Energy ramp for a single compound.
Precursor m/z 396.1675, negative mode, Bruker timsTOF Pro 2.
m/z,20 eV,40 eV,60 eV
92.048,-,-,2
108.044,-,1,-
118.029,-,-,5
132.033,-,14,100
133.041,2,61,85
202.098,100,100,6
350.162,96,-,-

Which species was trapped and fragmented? [M+HCOO]-
Base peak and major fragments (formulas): 350.162 C19H20N5O2-, 202.098 C11H12N3O-, 133.041 C7H5N2O-
Which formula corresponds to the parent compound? C19H21N5O2
Can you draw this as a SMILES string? Cc1cncc(CNC(=O)N2CCN(c3nc4ccccc4o3)CC2)c1
